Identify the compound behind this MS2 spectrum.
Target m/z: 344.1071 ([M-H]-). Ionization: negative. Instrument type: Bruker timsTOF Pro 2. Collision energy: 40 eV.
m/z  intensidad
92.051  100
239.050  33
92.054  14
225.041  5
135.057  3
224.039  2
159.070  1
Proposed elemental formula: C17H19N3O3S. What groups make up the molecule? amide, sulfonamide, benzene ring, pyridine. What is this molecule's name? 1-acetyl-N-[2-(pyridin-2-yl)ethyl]-2,3-dihydro-1H-indole-5-sulfonamide. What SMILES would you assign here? CC(=O)N1CCc2cc(S(=O)(=O)NCCc3ccccn3)ccc21.
